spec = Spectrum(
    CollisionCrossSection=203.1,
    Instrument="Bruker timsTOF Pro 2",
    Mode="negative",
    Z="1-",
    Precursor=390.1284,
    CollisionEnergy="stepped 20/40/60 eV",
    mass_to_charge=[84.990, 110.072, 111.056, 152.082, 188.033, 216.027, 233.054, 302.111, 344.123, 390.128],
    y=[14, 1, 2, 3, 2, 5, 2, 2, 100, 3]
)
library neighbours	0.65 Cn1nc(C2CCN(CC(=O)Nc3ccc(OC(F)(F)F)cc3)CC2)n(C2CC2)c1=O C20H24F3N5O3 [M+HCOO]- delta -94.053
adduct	[M+HCOO]-
formula	C15H18F3N3O3
neutral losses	CH2O2 (formic acid from the adduct) to 344.123
smiles	CC(=O)N1CCC(NC(=O)NCc2cccc(OC(F)(F)F)c2)C1
